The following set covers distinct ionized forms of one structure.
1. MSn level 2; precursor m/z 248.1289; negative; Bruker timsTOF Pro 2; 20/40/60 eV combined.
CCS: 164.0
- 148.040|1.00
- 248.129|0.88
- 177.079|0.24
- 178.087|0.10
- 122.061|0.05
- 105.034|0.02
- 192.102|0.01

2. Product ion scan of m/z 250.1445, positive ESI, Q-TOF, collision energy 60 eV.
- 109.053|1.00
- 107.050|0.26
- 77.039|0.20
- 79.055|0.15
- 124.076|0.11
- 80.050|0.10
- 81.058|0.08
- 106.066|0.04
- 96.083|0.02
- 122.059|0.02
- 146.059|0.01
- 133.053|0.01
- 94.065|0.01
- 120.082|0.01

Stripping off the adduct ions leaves 249.1362 from 248.1289 as [M-H]-, 249.1372 from 250.1445 as [M+H]+.
Formula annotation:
C14H19NO3
Fragment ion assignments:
from the [M-H]- precursor, 178.087 C10H12NO2-; 177.079 C10H11NO2-; 148.040 C8H6NO2-; 122.061 C7H8NO-
Give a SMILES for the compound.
CCC(=O)Nc1ccc(C)c(OC2CCOC2)c1
